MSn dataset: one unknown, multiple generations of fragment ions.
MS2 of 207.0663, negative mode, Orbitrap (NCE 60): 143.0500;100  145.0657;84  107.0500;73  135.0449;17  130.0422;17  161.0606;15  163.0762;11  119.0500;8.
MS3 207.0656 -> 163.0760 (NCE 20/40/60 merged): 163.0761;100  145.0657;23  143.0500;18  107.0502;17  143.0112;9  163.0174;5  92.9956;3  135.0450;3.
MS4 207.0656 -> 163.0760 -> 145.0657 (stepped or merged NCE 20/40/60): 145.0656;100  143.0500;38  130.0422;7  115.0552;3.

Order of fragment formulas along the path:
C11H11O4- -(CO2)-> C10H11O2- -(H2O)-> C10H9O-
Adduct	[M-H]-
Formula	C11H12O4
Smiles	O=C(O)c1ccc2c(c1O)CCCC2O
Name	1,5-dihydroxy-5,6,7,8-tetrahydronaphthalene-2-carboxylic acid
